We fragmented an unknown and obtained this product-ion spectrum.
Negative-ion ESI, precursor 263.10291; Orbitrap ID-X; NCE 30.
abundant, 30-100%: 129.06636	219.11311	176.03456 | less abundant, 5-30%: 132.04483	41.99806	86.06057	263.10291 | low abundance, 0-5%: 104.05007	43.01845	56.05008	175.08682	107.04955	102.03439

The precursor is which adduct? [M-H]-. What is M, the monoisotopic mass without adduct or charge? 264.1110. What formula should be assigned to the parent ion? C13H15N2O4-. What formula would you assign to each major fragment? 219.11311 C12H15N2O2-, 176.03456 C9H6NO3-, 132.04483 C8H6NO-, 129.06636 C5H9N2O2-, 41.99806 CNO-. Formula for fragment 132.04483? C8H6NO-. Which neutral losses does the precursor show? CO2 (carbon dioxide) to 219.11311, C4H9NO (morpholine) to 176.03456. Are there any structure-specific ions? 41.99806 = cyanate. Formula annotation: C13H16N2O4. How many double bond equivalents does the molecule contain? 7. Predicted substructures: carboxylic acid; urea; benzene ring; morpholine. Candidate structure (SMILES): N1(C(=O)NCc2cccc(C(=O)O)c2)CCOCC1.
